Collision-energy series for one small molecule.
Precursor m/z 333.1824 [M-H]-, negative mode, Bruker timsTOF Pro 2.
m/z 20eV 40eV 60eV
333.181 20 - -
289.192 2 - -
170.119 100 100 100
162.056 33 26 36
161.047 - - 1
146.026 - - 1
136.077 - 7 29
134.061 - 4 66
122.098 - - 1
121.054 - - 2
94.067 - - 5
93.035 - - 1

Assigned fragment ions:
170.119 C9H16NO2-, 162.056 C9H8NO2-, 136.077 C8H10NO-, 134.061 C8H8NO-
Identify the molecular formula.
C18H26N2O4
Best-matching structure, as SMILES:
N(C(=O)Cc1c(C)cc(C)[nH]c1=O)C(C(=O)O)C1CCCCCC1
